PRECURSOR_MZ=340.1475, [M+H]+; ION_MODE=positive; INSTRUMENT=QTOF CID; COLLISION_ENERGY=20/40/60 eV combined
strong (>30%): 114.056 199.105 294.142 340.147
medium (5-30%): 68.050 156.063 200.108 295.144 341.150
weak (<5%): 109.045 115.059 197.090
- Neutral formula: C16H19F2N3O3
- Which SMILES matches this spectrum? C1(C(=O)N2CCN(c3cc(F)ccc3F)CC2)CCC(C(=O)O)N1
- Common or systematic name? (2S,5R)-5-[4-(2,5-difluorophenyl)piperazine-1-carbonyl]pyrrolidine-2-carboxylic acid
